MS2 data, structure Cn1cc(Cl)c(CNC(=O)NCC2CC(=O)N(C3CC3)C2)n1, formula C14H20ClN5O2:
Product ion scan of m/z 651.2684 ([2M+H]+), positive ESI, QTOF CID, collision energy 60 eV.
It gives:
high [above 30% of base peak]: 129.022 [C5H6ClN2+]
mid [5-30%]: 146.048 [C5H9ClN3+], 155.119 [C8H15N2O+], 181.099
low [below 5%]: 72.080 [C4H10N+], 130.017 [C4H5ClN3+], 138.092 [C8H12NO+], 153.103 [C8H13N2O+], 181.147
CCS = 242.0
